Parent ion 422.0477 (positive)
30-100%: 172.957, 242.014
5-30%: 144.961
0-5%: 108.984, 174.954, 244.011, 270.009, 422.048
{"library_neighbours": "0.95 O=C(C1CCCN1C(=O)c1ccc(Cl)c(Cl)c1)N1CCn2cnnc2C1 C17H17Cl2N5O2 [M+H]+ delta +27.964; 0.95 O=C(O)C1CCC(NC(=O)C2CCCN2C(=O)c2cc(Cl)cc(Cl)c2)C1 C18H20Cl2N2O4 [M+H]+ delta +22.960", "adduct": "[M+H]+", "neutral_mass": "421.0396", "formula": "C19H14Cl2FN3O3", "fragments": "144.961 C6H3Cl2+", "smiles": "Clc1ccc(Cl)cc1C(=O)N1CCCC1c1nc(-c2ccc(O)cc2F)no1", "name": "4-{5-[1-(2,5-dichlorobenzoyl)pyrrolidin-2-yl]-1,2,4-oxadiazol-3-yl}-3-fluorophenol", "instrument": "Bruker timsTOF Pro 2", "collision_energy": "20/40/60 eV combined", "ccs": "193.8"}
